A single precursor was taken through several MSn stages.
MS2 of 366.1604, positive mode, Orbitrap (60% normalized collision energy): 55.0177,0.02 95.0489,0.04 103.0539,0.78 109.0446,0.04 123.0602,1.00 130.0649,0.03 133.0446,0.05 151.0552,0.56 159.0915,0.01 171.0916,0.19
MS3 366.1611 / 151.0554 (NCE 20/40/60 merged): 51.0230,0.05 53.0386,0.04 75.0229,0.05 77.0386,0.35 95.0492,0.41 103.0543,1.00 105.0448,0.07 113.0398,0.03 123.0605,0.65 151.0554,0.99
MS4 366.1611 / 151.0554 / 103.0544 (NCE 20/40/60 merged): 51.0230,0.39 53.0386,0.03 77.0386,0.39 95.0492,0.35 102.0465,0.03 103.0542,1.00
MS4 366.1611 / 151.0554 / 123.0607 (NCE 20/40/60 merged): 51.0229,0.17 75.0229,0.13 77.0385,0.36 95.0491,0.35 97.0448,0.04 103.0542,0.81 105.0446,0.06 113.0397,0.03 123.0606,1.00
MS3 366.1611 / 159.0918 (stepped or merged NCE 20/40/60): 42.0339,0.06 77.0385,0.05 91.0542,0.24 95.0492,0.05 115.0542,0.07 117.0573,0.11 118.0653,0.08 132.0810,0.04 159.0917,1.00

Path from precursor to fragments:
C21H21FN3O2+, minus C12H13N3O gives C9H8FO+, minus CHFO gives C8H7+
C21H21FN3O2+, minus C12H13N3O gives C9H8FO+, minus CO gives C8H8F+
C21H21FN3O2+, minus C11H10FNO2 gives C10H11N2+
{"adduct": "[M+H]+", "formula": "C21H20FN3O2", "smiles": "C(=O)(Cn1cc(-c2ccccc2)c(C)n1)NC1CCOc2ccc(F)cc21"}
